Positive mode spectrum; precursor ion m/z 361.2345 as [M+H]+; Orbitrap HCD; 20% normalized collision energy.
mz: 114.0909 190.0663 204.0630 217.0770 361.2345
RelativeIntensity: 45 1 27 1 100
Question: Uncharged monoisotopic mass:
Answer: 360.2274
Question: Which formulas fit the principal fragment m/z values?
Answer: 114.0909 C6H12NO+
Question: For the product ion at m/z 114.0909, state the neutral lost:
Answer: C12H17N5O
Question: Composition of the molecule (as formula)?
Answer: C18H28N6O2
Question: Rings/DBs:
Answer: 8
Question: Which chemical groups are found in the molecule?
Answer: amide, tertiary amine, morpholine, pyrazole
Question: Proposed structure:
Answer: Cn1cc(C(=O)Nc2cnn(CCN3CCOCC3)c2)c(C(C)(C)C)n1
